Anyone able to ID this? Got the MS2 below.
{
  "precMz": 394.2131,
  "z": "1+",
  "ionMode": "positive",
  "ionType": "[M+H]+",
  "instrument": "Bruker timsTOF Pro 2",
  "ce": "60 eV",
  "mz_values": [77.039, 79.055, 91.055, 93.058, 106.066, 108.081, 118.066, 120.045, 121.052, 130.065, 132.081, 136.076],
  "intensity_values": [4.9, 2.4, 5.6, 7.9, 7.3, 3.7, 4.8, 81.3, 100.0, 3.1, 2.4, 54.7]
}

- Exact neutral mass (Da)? 393.2052
- Which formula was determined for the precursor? C23H28N3O3+
- Assign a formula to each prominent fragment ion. 136.076 C8H10NO+, 121.052 C7H7NO+, 120.045 C7H6NO+
- Suggest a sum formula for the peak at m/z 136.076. C8H10NO+
- Which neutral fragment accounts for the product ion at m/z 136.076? C15H18N2O2
- Any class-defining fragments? 77.039 = phenyl
- Which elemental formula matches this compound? C23H27N3O3
- Rings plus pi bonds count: 12
- Does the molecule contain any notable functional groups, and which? amide, lactam, methoxy, aniline nitrogen, benzene ring
- Proposed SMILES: N1(C(=O)C2CC(=O)N(c3ccccc3OC)C2)CCCN(c2ccccc2)CC1
